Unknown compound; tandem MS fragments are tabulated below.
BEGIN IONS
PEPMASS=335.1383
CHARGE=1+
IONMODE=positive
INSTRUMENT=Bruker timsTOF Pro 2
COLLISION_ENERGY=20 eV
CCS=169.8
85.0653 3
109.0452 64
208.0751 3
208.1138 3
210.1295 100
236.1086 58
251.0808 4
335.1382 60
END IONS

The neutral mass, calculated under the [M+H]+ assumption, is 335.1383 - 1.0073 = 334.1310 Da.
Elemental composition C15H18F4N2O2 (+1.7 ppm, RDBE 6), picked from 65 formulas within 10 ppm.
Here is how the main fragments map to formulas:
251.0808 C10H11F4N2O+, loss of C5H8O
236.1086 C13H15FNO2+, loss of C2H4F3N
208.1138 C12H15FNO+, loss of C3H4F3NO
109.0452 C7H6F+, loss of C8H13F3N2O2; fluorobenzyl
Spectrum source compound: O=C(NCC(F)(F)F)N(Cc1cccc(F)c1)CC1CCCO1, C15H18F4N2O2.
Note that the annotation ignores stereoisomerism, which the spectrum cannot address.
